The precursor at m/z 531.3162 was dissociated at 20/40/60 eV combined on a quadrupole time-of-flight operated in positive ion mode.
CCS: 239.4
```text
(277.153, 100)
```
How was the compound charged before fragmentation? [2M+Na]+. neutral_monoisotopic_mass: 254.1630. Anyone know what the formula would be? C13H22N2O3. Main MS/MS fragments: 277.153 C13H22N2NaO3+.
